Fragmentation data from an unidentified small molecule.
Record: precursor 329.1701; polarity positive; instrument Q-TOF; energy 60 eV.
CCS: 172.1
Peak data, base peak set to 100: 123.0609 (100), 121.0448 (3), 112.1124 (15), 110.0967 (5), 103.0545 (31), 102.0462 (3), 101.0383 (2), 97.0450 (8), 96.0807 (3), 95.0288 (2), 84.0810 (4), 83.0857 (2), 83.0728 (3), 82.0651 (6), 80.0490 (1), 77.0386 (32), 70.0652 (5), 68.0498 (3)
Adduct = [M+H]+
Formula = C16H25FN2O2S
Groups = secondary amine, sulfonamide, benzene ring, piperidine, aryl fluoride
Smiles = C1C(CC)C(NCc2cc(C)ccc2F)CCN1S(C)(=O)=O
